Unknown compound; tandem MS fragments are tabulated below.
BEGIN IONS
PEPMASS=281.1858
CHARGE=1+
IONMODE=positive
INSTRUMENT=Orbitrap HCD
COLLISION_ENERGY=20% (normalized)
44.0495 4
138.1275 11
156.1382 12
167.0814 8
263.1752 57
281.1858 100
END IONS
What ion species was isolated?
[M+H]+
Neutral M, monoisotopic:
280.1787
Annotate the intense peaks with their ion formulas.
263.1752 C15H23N2O2+, 167.0814 C8H11N2O2+, 156.1382 C9H18NO+, 138.1275 C9H16N+, 44.0495 C2H6N+
Calculated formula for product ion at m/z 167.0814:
C8H11N2O2+
Neutral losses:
H2O (water) to 263.1752
What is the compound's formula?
C15H24N2O3
SMILES:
O1CCc2onc(CN3CCC(C(C)(C)O)CC3)c2C1
